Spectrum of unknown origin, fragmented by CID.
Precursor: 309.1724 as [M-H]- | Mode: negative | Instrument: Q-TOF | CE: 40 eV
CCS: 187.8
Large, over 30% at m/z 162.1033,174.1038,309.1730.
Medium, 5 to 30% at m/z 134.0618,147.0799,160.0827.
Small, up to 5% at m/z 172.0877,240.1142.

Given [M-H]-, one obtains M = 309.1724 + 1.0073 = 310.1797 Da.
Mass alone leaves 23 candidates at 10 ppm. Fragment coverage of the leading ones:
C18H22N4O +1.0 ppm, 97%
C15H23FN4O2 -2.7 ppm, 96%
C16H27N2O2P -4.3 ppm, 97%
C17H27ClN2O -4.9 ppm, 97%
Coverage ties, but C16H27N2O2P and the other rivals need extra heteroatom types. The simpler C18H22N4O is right (+1.0 ppm; RDBE 10).
Fragment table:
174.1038 C10H12N3-, loss of C8H9NO
162.1033 C9H12N3-, loss of C9H9NO
147.0799 C10H11O-, loss of C8H10N4
134.0618 C8H8NO-, loss of C10H13N3
Bond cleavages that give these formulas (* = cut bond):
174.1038 *CCC(CC*)c1n[nH]c(C2CC2)n1
134.0618 *N(*)C(=O)c1cccc(C)c1
Assigned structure Cc1cccc(C(=O)N2CCC(c3n[nH]c(C4CC4)n3)CC2)c1; molecular formula C18H22N4O.
